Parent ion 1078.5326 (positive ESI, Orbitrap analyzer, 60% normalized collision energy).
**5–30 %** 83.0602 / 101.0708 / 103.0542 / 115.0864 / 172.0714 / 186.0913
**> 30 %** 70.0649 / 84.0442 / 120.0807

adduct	[M+H]+
precursor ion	C50H72N13O14+
diagnostic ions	120.0807 = phenylalanine immonium, 70.0649 = pyrrolinium (proline/pyrrolidine immonium)
formula	C50H71N13O14
smiles	CCC(C)C(NC(=O)C(Cc1ccccc1)NC(=O)C(CCC(N)=O)NC(=O)CNC(=O)C(CC(N)=O)NC(=O)C(CCC(N)=O)NC(=O)C1CCCN1C(=O)C(CCC(N)=O)NC(=O)C(N)Cc1ccccc1)C(=O)O
name	Nucleoprotein (396-404)
